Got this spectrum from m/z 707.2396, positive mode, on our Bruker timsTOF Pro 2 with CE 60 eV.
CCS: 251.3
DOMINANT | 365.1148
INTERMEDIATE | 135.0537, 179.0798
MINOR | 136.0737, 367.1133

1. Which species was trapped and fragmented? [2M+Na]+
2. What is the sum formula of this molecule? C15H22N2O5S
3. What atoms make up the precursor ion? C30H44N4NaO10S2+
4. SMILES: COCc1ccccc1S(=O)(=O)N1CCCC1(COC)C(N)=O
